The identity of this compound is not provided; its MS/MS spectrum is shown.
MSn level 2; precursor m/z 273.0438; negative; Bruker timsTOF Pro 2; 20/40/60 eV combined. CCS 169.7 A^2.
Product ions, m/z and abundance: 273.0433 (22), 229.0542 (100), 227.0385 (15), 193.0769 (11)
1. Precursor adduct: [M-H]-
2. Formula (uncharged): C14H11ClN2O2
3. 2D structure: c1cc(C=C(C)c2cnccn2)c(Cl)cc1C(=O)O
4. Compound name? 3-chloro-4-[2-(pyrazin-2-yl)prop-1-en-1-yl]benzoic acid
